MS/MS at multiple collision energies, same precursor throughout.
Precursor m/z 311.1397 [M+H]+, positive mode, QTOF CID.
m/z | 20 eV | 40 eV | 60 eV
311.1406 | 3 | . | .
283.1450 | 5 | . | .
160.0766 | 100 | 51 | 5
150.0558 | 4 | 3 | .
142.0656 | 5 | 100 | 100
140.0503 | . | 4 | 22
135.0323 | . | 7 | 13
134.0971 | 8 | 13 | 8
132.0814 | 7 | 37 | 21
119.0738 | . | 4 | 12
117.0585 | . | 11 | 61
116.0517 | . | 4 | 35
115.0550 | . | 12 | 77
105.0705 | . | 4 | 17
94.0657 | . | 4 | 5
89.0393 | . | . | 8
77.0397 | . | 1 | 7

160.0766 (C10H10NO+) is most intense at low collision energy but is overtaken by 142.0656 (C10H8N+) at high collision energy.
Fragments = 160.0766 C10H10NO+; 142.0656 C10H8N+; 140.0503 C10H6N+; 135.0323 C7H5NO2+; 134.0971 C9H12N+; 132.0814 C9H10N+; 119.0738 C8H9N+; 117.0585 C8H7N+
Formula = C18H18N2O3
Smiles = c1(OC)ccccc1NC(=O)C(=O)N1CCc2c(C)cccc21
